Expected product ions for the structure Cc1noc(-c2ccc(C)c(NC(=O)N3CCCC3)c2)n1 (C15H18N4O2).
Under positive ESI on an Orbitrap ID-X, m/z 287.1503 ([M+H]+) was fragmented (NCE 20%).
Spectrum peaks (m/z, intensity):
{"peaks": [[72.081, 100], [98.060, 23], [160.039, 3], [216.077, 20], [287.150, 44]]}
